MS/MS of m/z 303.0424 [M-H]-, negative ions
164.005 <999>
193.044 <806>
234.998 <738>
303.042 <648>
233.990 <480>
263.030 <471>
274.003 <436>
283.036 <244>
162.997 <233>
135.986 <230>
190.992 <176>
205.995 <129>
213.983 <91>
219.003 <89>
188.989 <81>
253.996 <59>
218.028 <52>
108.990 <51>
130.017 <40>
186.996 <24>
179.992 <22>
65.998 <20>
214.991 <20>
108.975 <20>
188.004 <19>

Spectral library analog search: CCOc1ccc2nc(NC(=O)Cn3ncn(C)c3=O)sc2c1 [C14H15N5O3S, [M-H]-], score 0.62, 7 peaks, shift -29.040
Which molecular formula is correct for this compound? C12H11F3N2O2S
Functional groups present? amide; benzene ring; thiazole; trifluoromethyl
Inferred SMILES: CCOc1ccc2nc(NC(=O)CC(F)(F)F)sc2c1
Which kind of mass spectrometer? Bruker timsTOF Pro 2
Collision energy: stepped 20/40/60 eV
Collision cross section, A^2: 165.1
